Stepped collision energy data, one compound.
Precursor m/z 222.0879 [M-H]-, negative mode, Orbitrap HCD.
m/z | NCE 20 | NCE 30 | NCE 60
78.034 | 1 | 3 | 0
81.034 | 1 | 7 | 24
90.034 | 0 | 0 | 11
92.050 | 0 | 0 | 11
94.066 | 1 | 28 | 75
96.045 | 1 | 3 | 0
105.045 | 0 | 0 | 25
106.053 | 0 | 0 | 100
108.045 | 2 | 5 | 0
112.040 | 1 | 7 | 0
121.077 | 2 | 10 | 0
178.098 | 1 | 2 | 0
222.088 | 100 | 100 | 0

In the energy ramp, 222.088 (C10H12N3O3-) starts as the base peak and 106.053 (C6H6N2-) ends as it.
What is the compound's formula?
C10H13N3O3
Which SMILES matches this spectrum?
CN1C(=O)CC(C(=O)O)C1c1cnn(C)c1
